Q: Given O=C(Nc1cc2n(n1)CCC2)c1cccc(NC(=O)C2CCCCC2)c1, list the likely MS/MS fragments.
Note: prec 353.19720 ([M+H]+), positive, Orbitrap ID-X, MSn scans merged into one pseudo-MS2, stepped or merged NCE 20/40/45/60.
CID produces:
55.05421;34.6 = C4H7+
65.03856;31.3 = C5H5+
83.08545;57.2 = C6H11+
92.04944;14.3 = C6H6N+
110.06001;3.0 = C6H8NO+
111.08039;4.1 = C7H11O+
120.04437;7.0 = C7H6NO+
134.07129;4.2 = C7H8N3+
150.06631;3.2 = C7H8N3O+
224.10589;2.2
225.11371;48.4 = C13H13N4+
226.09777;31.9 = C13H12N3O+
230.11779;79.2 = C14H16NO2+
235.09811;2.3 = C14H11N4+
335.18692;100.0 = C20H23N4O+
353.19713;98.3 = C20H25N4O2+
